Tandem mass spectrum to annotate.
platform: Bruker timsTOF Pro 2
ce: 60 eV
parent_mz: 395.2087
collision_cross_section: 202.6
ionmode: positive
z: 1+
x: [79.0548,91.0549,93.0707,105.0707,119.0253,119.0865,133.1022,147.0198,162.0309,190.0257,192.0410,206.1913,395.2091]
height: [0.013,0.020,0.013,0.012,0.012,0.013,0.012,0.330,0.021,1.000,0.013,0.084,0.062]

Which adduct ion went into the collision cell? [M+H]+
Elemental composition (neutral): C22H26N4O3
Proposed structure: O=C(c1cnc2[nH]c(=O)[nH]c(=O)c2c1)N1CCC2(CC1)C1CC3CC(C1)CC2C3
Molecule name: 6-({spiro[adamantane-2,4'-piperidin]-1'-yl}carbonyl)-1H,2H,3H,4H-pyrido[2,3-d]pyrimidine-2,4-dione
